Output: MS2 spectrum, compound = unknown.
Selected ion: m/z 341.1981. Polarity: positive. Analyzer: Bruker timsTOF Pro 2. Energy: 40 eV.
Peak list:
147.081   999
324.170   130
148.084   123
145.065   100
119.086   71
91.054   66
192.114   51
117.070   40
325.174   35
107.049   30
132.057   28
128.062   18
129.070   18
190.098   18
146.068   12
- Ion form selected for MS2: [M+H]+
- What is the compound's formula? C19H24N4O2
- Putative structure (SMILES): NC(=O)c1cc(C2CCCN(CCc3ccc4c(c3)CCO4)C2)n[nH]1
- Chemical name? 3-{1-[2-(2,3-dihydro-1-benzofuran-5-yl)ethyl]piperidin-3-yl}-1H-pyrazole-5-carboxamide
